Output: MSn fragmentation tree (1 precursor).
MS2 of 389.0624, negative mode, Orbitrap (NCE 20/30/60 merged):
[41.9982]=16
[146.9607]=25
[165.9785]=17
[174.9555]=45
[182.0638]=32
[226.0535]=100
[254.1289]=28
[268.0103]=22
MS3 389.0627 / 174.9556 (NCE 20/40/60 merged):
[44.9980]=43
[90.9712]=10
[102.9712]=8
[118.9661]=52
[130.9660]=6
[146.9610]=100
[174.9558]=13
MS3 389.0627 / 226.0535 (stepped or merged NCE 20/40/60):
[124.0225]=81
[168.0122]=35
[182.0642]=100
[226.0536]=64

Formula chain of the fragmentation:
C18H17N2O4S2-, minus C10H16NO4 gives C8HNS2-
C18H17N2O4S2-, minus C8H5NOS gives C10H12NO3S-
Identify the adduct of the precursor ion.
[M-H]-
Determine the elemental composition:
C18H18N2O4S2
Q: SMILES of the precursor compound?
CC1(C)Cc2c(sc(NC(=S)NC(=O)c3ccccc3)c2C(=O)O)CO1
